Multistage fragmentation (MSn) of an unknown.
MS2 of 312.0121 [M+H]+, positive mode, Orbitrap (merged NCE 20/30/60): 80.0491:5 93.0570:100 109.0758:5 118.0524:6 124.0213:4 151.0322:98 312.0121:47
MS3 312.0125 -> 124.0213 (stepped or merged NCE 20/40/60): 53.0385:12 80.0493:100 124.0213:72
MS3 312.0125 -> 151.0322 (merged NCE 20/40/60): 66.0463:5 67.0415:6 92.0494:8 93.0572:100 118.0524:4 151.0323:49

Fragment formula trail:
C13H12Cl2N3S+ -(C6H5Cl2N)-> C7H7N2S+
{"formula": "C13H11Cl2N3S", "name": "1-(2,4-dichlorophenyl)-3-(pyridin-4-ylmethyl)thiourea", "smiles": "S=C(NCc1ccncc1)Nc1ccc(Cl)cc1Cl"}
